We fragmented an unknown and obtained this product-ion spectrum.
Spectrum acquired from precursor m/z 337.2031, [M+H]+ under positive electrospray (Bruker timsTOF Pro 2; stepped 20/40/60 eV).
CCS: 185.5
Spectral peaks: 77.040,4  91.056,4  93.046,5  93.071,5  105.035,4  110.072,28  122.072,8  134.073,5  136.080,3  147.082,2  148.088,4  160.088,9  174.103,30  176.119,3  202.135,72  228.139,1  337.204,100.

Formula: C20H24N4O
Smiles: Cc1ccnc(N2C3CCC2CC(N(C)C(=O)c2ccccc2)C3)n1
Name: N-methyl-N-[8-(4-methylpyrimidin-2-yl)-8-azabicyclo[3.2.1]octan-3-yl]benzamide
